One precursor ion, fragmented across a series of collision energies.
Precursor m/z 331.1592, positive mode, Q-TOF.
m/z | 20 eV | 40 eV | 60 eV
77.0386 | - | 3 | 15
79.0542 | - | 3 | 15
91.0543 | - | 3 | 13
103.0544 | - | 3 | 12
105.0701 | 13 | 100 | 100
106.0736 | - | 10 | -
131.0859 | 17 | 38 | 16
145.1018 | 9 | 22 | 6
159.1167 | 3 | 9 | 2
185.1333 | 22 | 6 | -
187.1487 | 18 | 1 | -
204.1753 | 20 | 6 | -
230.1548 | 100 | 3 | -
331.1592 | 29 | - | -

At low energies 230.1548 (C15H20NO+) dominates the spectrum; 105.0701 (C8H9+) does so at high energies.
ADDUCT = [M+H]+
FRAGMENTS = 230.1548 C15H20NO+; 204.1753 C14H22N+; 187.1487 C14H19+; 185.1333 C14H17+; 145.1018 C11H13+; 131.0859 C10H11+; 105.0701 C8H9+; 103.0544 C8H7+
FORMULA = C17H22N4OS
SMILES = C(Cc1ccc(C)cc1)C1CCN(C(=O)Nc2nncs2)CC1
